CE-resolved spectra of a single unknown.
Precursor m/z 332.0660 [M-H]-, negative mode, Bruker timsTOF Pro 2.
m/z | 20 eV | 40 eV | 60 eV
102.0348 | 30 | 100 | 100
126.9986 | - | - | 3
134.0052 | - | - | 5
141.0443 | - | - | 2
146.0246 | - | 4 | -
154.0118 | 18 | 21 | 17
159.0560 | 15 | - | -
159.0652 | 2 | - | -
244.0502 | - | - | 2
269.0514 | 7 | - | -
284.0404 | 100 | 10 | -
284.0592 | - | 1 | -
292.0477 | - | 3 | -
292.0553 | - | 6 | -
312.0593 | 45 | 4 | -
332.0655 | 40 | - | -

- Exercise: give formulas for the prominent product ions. 312.0593 C16H8F2N3O2-, 284.0404 C15H6F2N2O2-, 159.0560 C9H7N2O-
- Composition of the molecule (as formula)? C16H10F3N3O2
- Predicted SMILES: Cn1nc(C(=O)Nc2ccc(F)c(F)c2F)c2ccccc2c1=O
